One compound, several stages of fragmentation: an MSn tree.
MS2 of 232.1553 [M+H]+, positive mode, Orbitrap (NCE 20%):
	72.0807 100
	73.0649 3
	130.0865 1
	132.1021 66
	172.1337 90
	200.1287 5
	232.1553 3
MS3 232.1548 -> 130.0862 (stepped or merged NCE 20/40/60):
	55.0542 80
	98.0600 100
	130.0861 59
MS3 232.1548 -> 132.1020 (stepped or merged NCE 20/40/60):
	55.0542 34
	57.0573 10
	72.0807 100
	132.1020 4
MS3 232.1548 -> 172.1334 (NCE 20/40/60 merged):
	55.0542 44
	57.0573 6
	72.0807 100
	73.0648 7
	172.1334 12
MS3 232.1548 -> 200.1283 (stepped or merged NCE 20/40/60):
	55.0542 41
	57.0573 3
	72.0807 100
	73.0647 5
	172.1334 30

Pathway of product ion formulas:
C11H22NO4+ -(C5H10O2)-> C6H12NO2+
C11H22NO4+ -(C5H8O2)-> C6H14NO2+
C11H22NO4+ -(C2H4O2)-> C9H18NO2+
C11H22NO4+ -(CH4O)-> C10H18NO3+
{"formula": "C11H21NO4", "class": "Organic acids and derivatives > Carboxylic acids and derivatives > Amino acids, peptides, and analogues", "smiles": "COC(=O)C(NC(=O)C(O)C(C)C)C(C)C"}
